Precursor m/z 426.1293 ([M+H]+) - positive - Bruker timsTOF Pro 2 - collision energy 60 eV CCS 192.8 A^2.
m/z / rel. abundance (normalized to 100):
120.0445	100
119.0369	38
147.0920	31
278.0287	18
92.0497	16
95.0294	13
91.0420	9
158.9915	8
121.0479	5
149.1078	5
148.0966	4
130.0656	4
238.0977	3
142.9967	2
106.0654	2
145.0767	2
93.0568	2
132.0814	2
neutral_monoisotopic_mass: 425.1209. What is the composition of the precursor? C22H21FN3O3S+. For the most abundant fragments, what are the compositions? 278.0287 C13H9FNO3S+; 158.9915 C6H4FO2S+; 147.0920 C9H11N2+; 120.0445 C7H6NO+; 119.0369 C7H5NO+; 95.0294 C6H4F+; 92.0497 C6H6N+; 91.0420 C6H5N+. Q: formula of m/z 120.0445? C7H6NO+. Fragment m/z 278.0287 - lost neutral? C9H12N2. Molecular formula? C22H20FN3O3S. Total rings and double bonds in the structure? 14. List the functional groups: amide; aniline nitrogen; sulfonamide; benzene ring; pyridine; pyrrolidine; aryl fluoride. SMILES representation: O=C(c1ccc(NS(=O)(=O)c2ccc(F)cc2)cc1)N1CCCC1c1cccnc1. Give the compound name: 4-fluoro-N-{4-[2-(pyridin-3-yl)pyrrolidine-1-carbonyl]phenyl}benzene-1-sulfonamide.
